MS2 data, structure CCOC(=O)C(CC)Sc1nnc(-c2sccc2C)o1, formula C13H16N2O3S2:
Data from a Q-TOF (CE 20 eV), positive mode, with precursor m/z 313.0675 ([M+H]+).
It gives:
- over 30%: 207.0594 / 313.0684
- 5 to 30%: 165.0126 / 199.0004
- up to 5%: 87.0452 / 123.0145 / 124.0223 / 125.0073
